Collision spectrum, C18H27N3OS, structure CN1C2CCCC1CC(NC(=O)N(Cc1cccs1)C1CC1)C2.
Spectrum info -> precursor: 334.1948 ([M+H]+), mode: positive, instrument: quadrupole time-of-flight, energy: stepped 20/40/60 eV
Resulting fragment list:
large [30-100%]: 181.134 334.195. medium [5-30%]: 70.065 79.054 97.011 138.128.
Ion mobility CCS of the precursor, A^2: 186.7
